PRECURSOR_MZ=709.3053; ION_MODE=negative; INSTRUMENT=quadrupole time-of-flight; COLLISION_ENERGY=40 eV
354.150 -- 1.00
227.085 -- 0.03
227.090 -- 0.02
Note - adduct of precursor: [2M-H]-. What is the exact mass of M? 355.1566. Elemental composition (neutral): C16H25N3O4S. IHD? 6. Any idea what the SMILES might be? C1CN(C(=O)c2cnc(C(C)(C)C)s2)CC(CN(C)CC(=O)O)O1.
